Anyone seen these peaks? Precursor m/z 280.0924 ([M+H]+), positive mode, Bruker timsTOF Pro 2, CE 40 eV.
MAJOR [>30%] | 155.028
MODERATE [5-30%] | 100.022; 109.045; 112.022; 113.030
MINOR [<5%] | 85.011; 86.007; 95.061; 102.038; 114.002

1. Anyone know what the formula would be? C13H14FN3OS
2. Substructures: urea; benzene ring; thiazole; aryl fluoride
3. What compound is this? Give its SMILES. Cc1ncsc1CNC(=O)NCc1ccc(F)cc1
